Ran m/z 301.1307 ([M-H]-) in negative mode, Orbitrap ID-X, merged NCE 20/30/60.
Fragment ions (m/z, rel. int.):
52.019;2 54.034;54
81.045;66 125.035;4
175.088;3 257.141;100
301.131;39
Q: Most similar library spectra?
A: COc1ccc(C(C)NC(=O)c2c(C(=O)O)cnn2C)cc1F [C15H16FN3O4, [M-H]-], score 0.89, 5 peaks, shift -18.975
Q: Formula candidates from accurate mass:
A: C15H18N4O3 (+0.3 ppm), C8H24ClN6O2P (-2.4 ppm), C11H22F3N2O2P (+2.9 ppm); 16 CHNOPSFCl formulas within 5 ppm
Q: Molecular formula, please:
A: C15H18N4O3
Q: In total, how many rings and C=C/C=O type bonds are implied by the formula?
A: 9
Q: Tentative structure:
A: Cc1c(NC(=O)c2c(C(=O)O)cnn2C)cccc1N(C)C
